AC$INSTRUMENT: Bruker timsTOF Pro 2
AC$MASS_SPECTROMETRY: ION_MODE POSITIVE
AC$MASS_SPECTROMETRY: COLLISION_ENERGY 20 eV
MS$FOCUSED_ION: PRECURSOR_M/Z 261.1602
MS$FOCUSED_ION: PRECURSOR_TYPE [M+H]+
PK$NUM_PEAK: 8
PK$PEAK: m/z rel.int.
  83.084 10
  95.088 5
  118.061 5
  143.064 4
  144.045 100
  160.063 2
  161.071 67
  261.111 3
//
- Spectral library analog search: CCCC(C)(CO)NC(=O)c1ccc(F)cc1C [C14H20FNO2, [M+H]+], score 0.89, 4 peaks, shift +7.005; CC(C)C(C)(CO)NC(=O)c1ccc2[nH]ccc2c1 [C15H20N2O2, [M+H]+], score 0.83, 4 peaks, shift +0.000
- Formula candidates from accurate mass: C8H20N8S (-0.9 ppm), C15H20N2O2 (+1.7 ppm), C14H25ClO2 (-5.3 ppm), C10H20F4N2O (+6.7 ppm), C8H17FN8O (+7.6 ppm); 8 CHNOPSFCl formulas within 10 ppm
- Give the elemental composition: C15H20N2O2
- Major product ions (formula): 161.071 C9H9N2O+, 144.045 C9H6NO+, 83.084 C6H11+
- SMILES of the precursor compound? c12cccc(C(=O)NC(C)(CC)CCO)c1[nH]cc2
- Structure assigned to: N-(1-hydroxy-3-methylpentan-3-yl)-1H-indole-7-carboxamide
